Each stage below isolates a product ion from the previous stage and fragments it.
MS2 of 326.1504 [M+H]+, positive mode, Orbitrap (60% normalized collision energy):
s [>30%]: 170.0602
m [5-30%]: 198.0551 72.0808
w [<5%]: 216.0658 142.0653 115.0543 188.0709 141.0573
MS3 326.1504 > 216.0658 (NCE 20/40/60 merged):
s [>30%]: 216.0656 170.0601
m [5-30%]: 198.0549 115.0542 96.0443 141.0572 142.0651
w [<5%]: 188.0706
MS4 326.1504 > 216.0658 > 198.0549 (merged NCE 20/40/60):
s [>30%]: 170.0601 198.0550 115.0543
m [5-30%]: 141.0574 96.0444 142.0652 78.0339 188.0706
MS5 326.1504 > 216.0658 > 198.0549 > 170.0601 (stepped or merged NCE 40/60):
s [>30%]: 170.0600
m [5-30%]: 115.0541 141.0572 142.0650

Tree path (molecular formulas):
C18H20N3O3+ -(C6H10N2)-> C12H10NO3+ -(H2O)-> C12H8NO2+ -(CO)-> C11H8NO+
Neutral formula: C18H19N3O3
Top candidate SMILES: CC1CN(C(=O)c2cccc(Oc3ccccn3)c2)CC(=O)N1C
